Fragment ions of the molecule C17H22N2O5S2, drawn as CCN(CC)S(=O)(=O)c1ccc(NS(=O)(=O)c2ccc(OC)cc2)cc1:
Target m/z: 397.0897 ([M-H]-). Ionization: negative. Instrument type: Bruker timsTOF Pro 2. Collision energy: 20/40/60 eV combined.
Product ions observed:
strong (>30%): 261.047 397.090 [C17H21N2O5S2-]
medium (5-30%): 181.054 182.061 196.077 198.057 231.036 260.040 [C13H10NO3S-]
Ion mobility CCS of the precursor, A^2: 194.3
